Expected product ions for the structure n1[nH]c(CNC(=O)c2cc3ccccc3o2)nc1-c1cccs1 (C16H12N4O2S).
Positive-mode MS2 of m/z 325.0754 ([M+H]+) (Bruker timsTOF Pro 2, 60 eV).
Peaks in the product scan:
89.039 100 C7H5+, 109.011 7, 110.006 46, 145.029 64 C9H5O2+
CCS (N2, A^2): 179.0
